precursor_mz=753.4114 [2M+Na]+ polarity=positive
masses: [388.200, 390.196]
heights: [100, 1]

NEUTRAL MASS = 365.2103
FORMULA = C22H27N3O2
INSTRUMENT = Bruker timsTOF Pro 2
COLLISION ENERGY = 20 eV
CCS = 271.8
